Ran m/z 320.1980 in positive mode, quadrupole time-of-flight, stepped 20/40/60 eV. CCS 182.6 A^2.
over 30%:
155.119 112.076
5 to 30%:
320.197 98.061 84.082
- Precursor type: [M+H]+
- What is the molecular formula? C17H25N3O3
- Identify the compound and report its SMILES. COc1cccc(NC(=O)CCN(C)C2CCC(=O)N(C)C2)c1
